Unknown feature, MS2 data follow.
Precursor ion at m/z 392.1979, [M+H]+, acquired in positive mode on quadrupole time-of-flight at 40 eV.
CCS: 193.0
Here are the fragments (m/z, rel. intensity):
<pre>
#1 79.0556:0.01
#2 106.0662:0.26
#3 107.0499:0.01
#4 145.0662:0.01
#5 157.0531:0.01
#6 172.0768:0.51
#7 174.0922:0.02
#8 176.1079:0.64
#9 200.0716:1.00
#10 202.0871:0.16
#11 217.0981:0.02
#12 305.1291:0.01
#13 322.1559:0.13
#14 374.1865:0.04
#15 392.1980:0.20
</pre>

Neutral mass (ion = [M+H]+): 392.1979 - 1.0073 = 391.1906 Da.
Filtering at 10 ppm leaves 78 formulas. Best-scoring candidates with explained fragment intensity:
C16H25N9OS +0.9 ppm, 98%
C23H25N3O3 +2.6 ppm, 100%
C18H26ClN7O +4.8 ppm, 100%
Tied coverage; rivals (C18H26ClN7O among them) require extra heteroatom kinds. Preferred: C23H25N3O3, +2.6 ppm, RDBE 13.
Main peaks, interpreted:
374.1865 C23H24N3O2+, loss of water (H2O)
322.1559 C19H20N3O2+, loss of C4H6O
202.0871 C12H12NO2+, loss of C11H14N2O
200.0716 C12H10NO2+, loss of C11H16N2O
176.1079 C11H14NO+, loss of C12H12N2O2
172.0768 C11H10NO+, loss of C12H16N2O2
106.0662 C7H8N+, loss of C16H18N2O3
Fragmentation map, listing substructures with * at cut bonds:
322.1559 *Nc1cccc(CNC(=O)c2cc3ccc(OC)cc3nc2C)c1
202.0871 *C(=O)c1cc2ccc(OC)cc2nc1C
200.0716 *C(=O)c1cc2ccc(OC)cc2nc1C
176.1079 *Cc1cccc(NC(=O)CCC)c1
All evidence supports C23H25N3O3 with the connectivity COc1ccc2cc(C(=O)NCc3cccc(NC(=O)CCC)c3)c(C)nc2c1.
